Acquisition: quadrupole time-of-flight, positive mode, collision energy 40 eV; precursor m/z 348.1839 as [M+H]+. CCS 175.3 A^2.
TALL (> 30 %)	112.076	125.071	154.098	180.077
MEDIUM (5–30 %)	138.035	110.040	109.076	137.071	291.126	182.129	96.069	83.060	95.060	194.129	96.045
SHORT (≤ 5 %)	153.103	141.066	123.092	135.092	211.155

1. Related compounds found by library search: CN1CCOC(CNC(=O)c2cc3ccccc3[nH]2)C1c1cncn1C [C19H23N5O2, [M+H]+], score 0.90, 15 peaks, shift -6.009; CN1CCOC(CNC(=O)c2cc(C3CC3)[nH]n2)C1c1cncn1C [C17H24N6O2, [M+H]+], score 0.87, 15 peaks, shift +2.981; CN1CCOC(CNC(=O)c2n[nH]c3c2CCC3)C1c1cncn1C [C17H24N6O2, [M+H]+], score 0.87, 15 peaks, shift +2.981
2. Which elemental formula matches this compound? C17H22FN5O2
3. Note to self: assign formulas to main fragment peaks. 180.077 C8H10N3O2+; 154.098 C7H12N3O+; 138.035 C7H5FNO+; 137.071 C7H9N2O+; 125.071 C6H9N2O+; 112.076 C6H10NO+; 110.040 C6H5FN+; 109.076 C6H9N2+
4. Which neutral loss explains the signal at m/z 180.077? C9H13FN2
5. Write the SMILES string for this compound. C1COC(CNC(=O)Cc2ncccc2F)C(c2cncn2C)N1C
6. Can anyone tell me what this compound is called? 2-(3-fluoropyridin-2-yl)-N-{[(2S,3S)-4-methyl-3-(1-methyl-1H-imidazol-5-yl)morpholin-2-yl]methyl}acetamide
